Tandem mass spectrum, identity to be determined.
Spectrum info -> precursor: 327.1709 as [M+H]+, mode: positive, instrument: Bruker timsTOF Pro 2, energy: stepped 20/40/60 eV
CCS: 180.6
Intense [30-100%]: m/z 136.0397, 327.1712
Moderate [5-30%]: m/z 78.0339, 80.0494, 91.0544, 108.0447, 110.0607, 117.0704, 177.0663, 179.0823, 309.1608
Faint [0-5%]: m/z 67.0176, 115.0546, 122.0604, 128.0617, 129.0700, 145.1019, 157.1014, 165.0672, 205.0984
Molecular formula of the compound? C19H22N2O3. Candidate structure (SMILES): c1cc(C(=O)N2CCC(c3ccccc3)C(CO)C2)cc(=O)n1C. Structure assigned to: 4-[(3R,4R)-3-(hydroxymethyl)-4-phenylpiperidine-1-carbonyl]-1-methyl-1,2-dihydropyridin-2-one.
